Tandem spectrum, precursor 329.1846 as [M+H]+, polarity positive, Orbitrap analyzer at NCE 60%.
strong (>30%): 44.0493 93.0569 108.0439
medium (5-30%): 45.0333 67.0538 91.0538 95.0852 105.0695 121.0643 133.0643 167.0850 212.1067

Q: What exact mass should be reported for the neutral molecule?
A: 328.1787
Q: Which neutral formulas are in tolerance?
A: C19H27ClF2 (+1.2 ppm), C12H29N2O6P (+3.0 ppm), C17H23F3N2O (+3.3 ppm), C19H24N2O3 (-4.2 ppm), C10H26FN6O3P (-4.5 ppm); 18 CHNOPSFCl formulas within 5 ppm
Q: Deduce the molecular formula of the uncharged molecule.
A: C19H24N2O3
Q: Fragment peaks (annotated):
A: 108.0439 C6H6NO+, 93.0569 C6H7N+, 44.0493 C2H6N+
Q: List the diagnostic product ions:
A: 91.0538 = benzyl/tropylium
Q: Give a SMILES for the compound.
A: COCCc1ccc(Oc2ccc(NC(=O)CC(C)N)cc2)cc1
